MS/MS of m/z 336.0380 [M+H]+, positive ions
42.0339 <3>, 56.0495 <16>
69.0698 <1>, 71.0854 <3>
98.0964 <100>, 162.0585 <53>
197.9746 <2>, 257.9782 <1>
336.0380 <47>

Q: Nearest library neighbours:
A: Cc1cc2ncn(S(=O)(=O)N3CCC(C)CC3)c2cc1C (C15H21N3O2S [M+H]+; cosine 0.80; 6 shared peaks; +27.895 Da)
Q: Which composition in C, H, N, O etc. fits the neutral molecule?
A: C11H18BrN3O2S
Q: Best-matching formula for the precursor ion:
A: C11H19BrN3O2S+
Q: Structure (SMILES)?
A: Cc1nn(S(=O)(=O)N2CCC(C)CC2)c(C)c1Br
Q: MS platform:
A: Orbitrap ID-X
Q: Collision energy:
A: 20% (normalized)
